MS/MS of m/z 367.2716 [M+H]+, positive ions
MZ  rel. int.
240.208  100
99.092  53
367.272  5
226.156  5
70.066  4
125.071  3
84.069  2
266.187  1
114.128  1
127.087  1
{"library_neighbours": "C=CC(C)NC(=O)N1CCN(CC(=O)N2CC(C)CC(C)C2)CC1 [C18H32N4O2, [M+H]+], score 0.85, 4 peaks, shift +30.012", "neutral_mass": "366.2631", "formula": "C19H34N4O3", "name": "4-[2-(3,5-dimethylpiperidin-1-yl)-2-oxoethyl]-N-[(3R)-oxan-3-yl]piperazine-1-carboxamide", "smiles": "CC1CC(C)CN(C(=O)CN2CCN(C(=O)NC3CCCOC3)CC2)C1", "instrument": "Bruker timsTOF Pro 2", "collision_energy": "20/40/60 eV combined"}
